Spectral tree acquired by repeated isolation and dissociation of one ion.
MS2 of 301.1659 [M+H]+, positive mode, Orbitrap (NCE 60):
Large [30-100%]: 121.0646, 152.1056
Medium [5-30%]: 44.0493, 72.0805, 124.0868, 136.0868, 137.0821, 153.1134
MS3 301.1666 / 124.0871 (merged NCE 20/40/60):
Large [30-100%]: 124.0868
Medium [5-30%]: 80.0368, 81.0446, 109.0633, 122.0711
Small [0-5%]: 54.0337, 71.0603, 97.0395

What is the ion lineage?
C16H21N4O2+, minus C10H11NO2 gives C6H10N3+
Which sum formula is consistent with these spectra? C16H20N4O2. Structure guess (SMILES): COc1ccc(CC(=O)NCc2ccnc(N(C)C)n2)cc1.
